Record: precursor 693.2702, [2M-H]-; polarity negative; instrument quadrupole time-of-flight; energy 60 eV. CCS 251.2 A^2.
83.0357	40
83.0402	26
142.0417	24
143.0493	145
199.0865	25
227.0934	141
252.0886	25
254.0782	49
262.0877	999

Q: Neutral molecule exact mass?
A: 347.1382
Q: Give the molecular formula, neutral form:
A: C19H17N5O2
Q: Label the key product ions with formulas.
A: 262.0877 C17H12NO2-, 227.0934 C12H11N4O-, 143.0493 C10H7O-, 83.0357 C2H3N4-
Q: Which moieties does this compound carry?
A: amide, phenol, benzene ring
Q: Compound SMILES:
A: CC1=C(C(=O)Nc2ccccc2)C(c2cccc(O)c2)n2ncnc2N1
